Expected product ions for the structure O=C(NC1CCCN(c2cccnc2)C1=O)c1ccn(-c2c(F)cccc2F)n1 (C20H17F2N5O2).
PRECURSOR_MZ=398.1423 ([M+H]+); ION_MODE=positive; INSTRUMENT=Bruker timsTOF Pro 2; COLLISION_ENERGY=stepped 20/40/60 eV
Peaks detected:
strong (>30%): 147.0924 398.1432 207.0375
medium (5-30%): 380.1324 179.0423 107.0610 175.0873 105.0454
Collision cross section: 199.7
